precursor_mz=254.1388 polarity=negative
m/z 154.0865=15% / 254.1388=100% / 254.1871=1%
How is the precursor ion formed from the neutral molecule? [M-H]-
Best-fit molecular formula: C13H21NO4
Total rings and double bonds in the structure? 4
Can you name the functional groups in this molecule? carboxylic acid; carbamate; pyrrolidine
SMILES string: C12(C(=O)O)CCCC1CN(C(=O)OC(C)(C)C)C2
Instrument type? Orbitrap ID-X
Energy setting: NCE 20
